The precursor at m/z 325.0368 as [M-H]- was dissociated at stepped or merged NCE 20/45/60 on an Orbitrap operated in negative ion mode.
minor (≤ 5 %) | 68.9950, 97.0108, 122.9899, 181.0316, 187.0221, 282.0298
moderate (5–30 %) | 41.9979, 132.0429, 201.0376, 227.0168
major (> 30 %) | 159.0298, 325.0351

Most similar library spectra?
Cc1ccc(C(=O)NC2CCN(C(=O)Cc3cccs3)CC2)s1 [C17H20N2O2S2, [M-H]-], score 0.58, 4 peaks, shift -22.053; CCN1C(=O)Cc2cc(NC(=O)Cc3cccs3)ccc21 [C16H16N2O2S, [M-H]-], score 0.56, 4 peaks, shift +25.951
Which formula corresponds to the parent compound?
C13H9F3N4OS
Annotated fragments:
227.0168 C8H2F3N4O-, 132.0429 C6H4N4-, 41.9979 CNO-
Rings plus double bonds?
10
Putative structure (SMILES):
O=C(Cc1cccs1)Nc1cnc2cc(C(F)(F)F)nn2c1
